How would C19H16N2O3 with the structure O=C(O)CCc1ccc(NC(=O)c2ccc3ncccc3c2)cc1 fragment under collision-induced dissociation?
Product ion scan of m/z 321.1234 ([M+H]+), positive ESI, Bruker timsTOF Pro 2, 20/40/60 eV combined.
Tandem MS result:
101.0385 3 C8H5+
102.0467 4 C8H6+
106.0654 14 C7H8N+
128.0497 33 C9H6N+
129.0574 82 C9H7N+
156.0447 73 C10H6NO+
261.1026 15 C17H13N2O+
303.1140 3 C19H15N2O2+
321.1237 100 C19H17N2O3+
CCS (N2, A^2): 173.2
